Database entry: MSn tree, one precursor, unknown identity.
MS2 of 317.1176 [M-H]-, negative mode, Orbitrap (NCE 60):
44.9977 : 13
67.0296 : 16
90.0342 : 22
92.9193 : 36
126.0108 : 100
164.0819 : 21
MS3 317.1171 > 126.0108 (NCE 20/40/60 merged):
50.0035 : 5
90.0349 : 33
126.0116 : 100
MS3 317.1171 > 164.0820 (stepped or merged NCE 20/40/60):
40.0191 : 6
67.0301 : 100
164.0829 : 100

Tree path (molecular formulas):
C16H18ClN4O- -(C10H13N3O)-> C6H5ClN-
C16H18ClN4O- -(C8H8ClN)-> C8H10N3O-
Formula	C16H19ClN4O
Smiles	CCc1cc(=O)nc(N2CCN(c3ccccc3Cl)CC2)[nH]1
